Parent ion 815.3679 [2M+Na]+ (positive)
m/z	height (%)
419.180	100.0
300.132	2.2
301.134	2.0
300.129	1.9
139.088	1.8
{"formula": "C20H24N6O3", "groups": "amide; urea; pyridine; piperidine", "smiles": "O=C(CN1CCN(C2CC2)C1=O)N1CCC(c2nc(-c3ccccn3)no2)CC1", "instrument": "Bruker timsTOF Pro 2", "collision_energy": "60 eV", "ccs": "267.5"}
